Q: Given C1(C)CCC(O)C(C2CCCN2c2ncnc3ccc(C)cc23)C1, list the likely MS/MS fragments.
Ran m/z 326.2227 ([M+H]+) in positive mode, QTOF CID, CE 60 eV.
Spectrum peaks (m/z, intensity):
strong (>30%): 143.0609 [C9H7N2+] 145.0762 [C9H9N2+] 157.0639 160.0874 [C9H10N3+] 172.0875 [C10H10N3+] 186.1028 [C11H12N3+]
medium (5-30%): 77.0386 [C6H5+] 79.0543 [C6H7+] 81.0698 [C6H9+] 91.0548 [C7H7+] 93.0700 [C7H9+] 116.0496 158.0741 184.0871 [C11H10N3+]
